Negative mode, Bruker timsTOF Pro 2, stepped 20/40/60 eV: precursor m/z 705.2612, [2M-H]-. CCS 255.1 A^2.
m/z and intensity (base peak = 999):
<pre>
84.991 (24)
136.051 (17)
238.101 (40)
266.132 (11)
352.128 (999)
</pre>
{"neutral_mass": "353.1351", "formula": "C17H18F3N3O2", "smiles": "Cc1c[nH]nc1C(=O)NCC1(c2cccc(OC(F)(F)F)c2)CCC1"}
